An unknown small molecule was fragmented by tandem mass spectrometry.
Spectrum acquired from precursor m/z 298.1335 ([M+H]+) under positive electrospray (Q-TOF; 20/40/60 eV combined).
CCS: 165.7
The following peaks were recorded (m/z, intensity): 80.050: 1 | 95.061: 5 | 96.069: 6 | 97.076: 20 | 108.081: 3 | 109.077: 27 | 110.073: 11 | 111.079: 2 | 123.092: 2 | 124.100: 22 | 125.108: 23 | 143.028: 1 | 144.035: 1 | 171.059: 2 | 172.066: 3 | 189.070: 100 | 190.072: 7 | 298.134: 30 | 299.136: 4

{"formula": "C12H19N5O2S", "groups": "aniline nitrogen, sulfonamide, pyrazole", "smiles": "CCn1nc(C)c(S(=O)(=O)N(C)c2cnn(C)c2)c1C"}
